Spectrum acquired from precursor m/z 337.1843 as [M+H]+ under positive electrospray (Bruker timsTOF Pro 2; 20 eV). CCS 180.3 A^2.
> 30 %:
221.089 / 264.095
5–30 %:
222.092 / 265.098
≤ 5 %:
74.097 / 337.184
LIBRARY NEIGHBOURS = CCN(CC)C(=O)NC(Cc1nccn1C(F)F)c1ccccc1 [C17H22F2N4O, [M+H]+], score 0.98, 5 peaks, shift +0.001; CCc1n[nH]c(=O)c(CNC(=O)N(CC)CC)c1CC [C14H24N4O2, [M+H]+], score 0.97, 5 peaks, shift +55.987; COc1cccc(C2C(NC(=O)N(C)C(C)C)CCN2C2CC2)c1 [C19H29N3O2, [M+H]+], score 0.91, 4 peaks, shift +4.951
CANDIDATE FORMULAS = C19H26ClFN2 (+0.5 ppm), C17H22F2N4O (+2.5 ppm), C19H28O3S (+3.3 ppm), C13H29N4O2PS (+6.4 ppm); 30 CHNOPSFCl formulas within 10 ppm
FORMULA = C17H22F2N4O
SMILES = CC(C)N(C)C(=O)NC(Cc1nccn1C(F)F)c1ccccc1
